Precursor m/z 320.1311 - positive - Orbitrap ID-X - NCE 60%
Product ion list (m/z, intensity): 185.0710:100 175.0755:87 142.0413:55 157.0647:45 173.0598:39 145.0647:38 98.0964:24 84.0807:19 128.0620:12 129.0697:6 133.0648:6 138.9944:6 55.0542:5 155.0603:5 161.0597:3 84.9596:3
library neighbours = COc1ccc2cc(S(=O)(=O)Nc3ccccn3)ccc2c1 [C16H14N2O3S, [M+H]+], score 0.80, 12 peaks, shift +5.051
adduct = [M+H]+
neutral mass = 319.1242
candidate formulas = C17H21NO3S (-1.2 ppm), C7H17ClF3N9 (-2.9 ppm), C10H21N7OS2 (-3.4 ppm); 21 CHNOPSFCl formulas within 5 ppm
formula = C17H21NO3S
fragments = 157.0647 C11H9O+, 145.0647 C10H9O+, 142.0413 C10H6O+, 98.0964 C6H12N+, 84.0807 C5H10N+
